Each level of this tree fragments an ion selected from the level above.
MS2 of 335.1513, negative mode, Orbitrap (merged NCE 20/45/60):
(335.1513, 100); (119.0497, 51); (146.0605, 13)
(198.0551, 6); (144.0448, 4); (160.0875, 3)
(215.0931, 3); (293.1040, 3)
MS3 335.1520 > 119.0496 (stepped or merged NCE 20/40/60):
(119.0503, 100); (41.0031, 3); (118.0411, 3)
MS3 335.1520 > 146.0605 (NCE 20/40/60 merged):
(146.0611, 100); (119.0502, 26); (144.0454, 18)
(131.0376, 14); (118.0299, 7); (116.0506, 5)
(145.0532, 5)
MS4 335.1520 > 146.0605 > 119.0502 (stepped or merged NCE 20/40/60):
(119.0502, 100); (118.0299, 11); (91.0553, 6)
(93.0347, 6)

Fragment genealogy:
C19H19N4O2- -(C11H12N4O)-> C8H7O-
C19H19N4O2- -(C10H11N3O)-> C9H8NO- -(CHN)-> C8H7O-
How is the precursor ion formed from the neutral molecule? [M-H]-. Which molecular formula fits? C19H20N4O2. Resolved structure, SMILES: CC(C)n1ncc2cc(C(=O)N3CCc4ccc(O)cc4C3)cnc21.
